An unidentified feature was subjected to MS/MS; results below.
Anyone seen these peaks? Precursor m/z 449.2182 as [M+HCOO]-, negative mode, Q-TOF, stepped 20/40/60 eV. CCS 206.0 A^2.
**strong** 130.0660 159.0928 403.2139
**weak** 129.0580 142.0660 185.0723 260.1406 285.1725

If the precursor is [M+HCOO]-, then M = 449.2182 - 44.9982 = 404.2200 Da.
Candidates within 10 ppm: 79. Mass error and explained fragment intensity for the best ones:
C19H29ClN8 -0.9 ppm, 100%
C22H27F3N4 +3.0 ppm, 100%
C24H28N4O2 -3.0 ppm, 100%
C20H24N10 +3.6 ppm, 100%
Both C24H28N4O2 and C20H24N10 account for the product ions equally. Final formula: C24H28N4O2 (-3.0 ppm, RDBE 13).
Candidate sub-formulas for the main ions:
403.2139 C24H27N4O2-, loss of formic acid from the adduct (CH2O2)
159.0928 C10H11N2-, loss of C15H18N2O4
142.0660 C10H8N-, loss of C15H21N3O4
130.0660 C9H8N-, loss of C16H21N3O4
Matched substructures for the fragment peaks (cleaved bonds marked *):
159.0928 *NCCc1cc2ccccc2[nH]1
142.0660 *CCc1cc2ccccc2[nH]1
130.0660 *Cc1cc2ccccc2[nH]1
These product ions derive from O=C(NCCc1cc2ccccc2[nH]1)NC1CCCN(C(=O)Cc2ccccc2)C1, molecular formula C24H28N4O2.
